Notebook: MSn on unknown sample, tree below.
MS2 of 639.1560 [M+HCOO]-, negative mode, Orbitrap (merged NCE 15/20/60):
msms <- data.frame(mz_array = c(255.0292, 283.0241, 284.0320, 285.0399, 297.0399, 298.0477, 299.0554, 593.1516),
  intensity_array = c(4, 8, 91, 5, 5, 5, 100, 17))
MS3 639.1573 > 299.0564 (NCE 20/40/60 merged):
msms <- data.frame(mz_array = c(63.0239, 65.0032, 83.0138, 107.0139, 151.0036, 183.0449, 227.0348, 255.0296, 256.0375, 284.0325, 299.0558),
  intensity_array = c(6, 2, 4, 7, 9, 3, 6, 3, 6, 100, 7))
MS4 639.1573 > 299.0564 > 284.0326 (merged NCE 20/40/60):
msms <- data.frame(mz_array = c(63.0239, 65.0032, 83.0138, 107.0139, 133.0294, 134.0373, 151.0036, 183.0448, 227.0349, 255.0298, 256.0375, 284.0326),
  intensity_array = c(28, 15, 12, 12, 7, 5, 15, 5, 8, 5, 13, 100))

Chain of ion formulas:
C28H31O17- -(C12H20O11)-> C16H11O6- -(CH3)-> C15H8O6-
FORMULA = C27H30O15
NP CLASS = Shikimates and Phenylpropanoids > Flavonoids > Flavones
SMILES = O(C)c1cc(-c2cc(=O)c3c(O)cc(OC4OC(CO)C(O)C(O)C4OC4OCC(O)(CO)C4O)cc3o2)ccc1O
NAME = 3'-Methoxyapiin
